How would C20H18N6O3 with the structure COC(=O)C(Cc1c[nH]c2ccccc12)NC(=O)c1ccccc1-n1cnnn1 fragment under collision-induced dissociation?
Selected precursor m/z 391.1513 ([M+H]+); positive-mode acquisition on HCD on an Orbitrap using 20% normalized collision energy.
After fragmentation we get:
120.0440|10 = C7H6NO+
120.0804|3
130.0648|12 = C9H8N+
145.0393|50
147.0549|3
160.0753|66 = C10H10NO+
162.0658|39
163.0498|4
166.0860|18 = C9H12NO2+
167.0893|11
170.0598|13 = C11H8NO+
186.0660|5
202.0858|100 = C12H12NO2+
217.0967|2 = C12H13N2O2+
219.1127|4 = C12H15N2O2+
225.0543|3
226.0577|4
286.0973|11
303.1237|4
320.1392|4
